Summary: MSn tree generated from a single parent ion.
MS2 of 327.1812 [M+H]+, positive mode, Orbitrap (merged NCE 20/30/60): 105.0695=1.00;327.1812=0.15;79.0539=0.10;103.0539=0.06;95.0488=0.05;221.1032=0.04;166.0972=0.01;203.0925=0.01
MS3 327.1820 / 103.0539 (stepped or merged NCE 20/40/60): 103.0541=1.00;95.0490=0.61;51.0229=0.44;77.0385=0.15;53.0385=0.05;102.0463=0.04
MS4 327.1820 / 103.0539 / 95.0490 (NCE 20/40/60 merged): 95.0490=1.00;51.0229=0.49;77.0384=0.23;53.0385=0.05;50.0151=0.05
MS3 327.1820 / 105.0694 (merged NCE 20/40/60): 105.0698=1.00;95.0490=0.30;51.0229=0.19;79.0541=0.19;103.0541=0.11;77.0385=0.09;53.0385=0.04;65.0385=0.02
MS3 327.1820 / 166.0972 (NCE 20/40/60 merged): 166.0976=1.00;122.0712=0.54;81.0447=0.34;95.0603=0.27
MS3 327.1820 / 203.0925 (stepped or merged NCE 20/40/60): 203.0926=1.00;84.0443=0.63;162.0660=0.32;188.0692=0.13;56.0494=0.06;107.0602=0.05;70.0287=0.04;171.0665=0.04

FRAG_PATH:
C18H23N4O2+, minus C10H16N4O2 gives C8H7+
C18H23N4O2+, minus C10H14N4O2 gives C8H9+
C18H23N4O2+, minus C10H11NO gives C8H12N3O+
C18H23N4O2+, minus C8H12O gives C10H11N4O+
{"formula": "C18H22N4O2", "smiles": "N(C)(Cc1ccccc1C)C(=O)c1ccnc(N2CCOCC2)n1"}
